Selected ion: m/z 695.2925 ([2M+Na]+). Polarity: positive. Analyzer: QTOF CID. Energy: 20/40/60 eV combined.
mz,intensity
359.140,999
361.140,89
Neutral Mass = 336.1508
Formula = C17H24N2O3S
Fragments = 359.140 C17H24N2NaO3S+
